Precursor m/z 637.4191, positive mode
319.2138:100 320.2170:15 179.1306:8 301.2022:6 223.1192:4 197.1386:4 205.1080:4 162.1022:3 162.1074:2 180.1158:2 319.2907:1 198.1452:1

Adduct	[2M+H]+
Neutral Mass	318.2056
Formula	C17H26N4O2
Precursor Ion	C34H53N8O4+
Fragments	319.2138 C17H27N4O2+; 301.2022 C17H25N4O+; 223.1192 C10H15N4O2+; 205.1080 C10H13N4O+; 197.1386 C9H17N4O+; 179.1306 C9H15N4+
Smiles	Cn1cnnc1C1CC(O)C(CNC(=O)C(C2CC2)C2CC2)C1
Instrument	Bruker timsTOF Pro 2
Collision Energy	20/40/60 eV combined
Ccs	253.1
